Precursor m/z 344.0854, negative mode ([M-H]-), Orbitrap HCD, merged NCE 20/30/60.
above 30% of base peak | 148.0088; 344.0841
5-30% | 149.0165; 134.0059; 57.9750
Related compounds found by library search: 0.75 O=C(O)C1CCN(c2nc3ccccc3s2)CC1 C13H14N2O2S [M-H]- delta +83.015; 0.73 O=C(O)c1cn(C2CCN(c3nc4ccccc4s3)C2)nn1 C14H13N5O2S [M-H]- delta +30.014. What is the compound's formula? C20H15N3OS. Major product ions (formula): 149.0165 C7H5N2S-; 148.0088 C7H4N2S-; 134.0059 C7H4NS-. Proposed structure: C(=NNc1nc2ccccc2s1)c1cccc(Oc2ccccc2)c1.
